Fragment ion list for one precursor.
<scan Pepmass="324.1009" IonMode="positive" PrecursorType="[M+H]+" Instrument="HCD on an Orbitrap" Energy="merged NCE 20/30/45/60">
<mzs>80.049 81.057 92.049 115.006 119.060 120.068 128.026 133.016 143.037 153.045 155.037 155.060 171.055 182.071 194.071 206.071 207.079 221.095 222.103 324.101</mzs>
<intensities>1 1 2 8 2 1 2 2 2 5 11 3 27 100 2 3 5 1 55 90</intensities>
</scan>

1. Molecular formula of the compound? C17H14ClN5
2. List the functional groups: aniline nitrogen; nitrile; benzene ring; pyridine; pyrazole; aryl chloride
3. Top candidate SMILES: N#Cc1cc(N2CC(Cn3cc(Cl)cn3)C2)nc2ccccc12
